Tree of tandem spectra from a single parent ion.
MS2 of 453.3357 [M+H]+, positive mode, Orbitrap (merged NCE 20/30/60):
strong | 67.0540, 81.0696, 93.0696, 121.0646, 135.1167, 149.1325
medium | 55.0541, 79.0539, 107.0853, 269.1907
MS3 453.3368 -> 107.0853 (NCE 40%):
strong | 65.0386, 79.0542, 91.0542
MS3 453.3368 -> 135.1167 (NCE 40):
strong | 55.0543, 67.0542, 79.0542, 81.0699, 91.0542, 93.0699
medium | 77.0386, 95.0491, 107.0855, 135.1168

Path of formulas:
C30H45O3+ -(C22H34O3)-> C8H11+
C30H45O3+ -(C20H30O3)-> C10H15+
FORMULA: C30H44O3
CLASS: Steroid esters
SMILES: C=CCCCCCCCCC(=O)OC1CCC2C3CCC4=CC(=O)C=CC4(C)C3CCC12C
NAME: Boldenone undecylenate
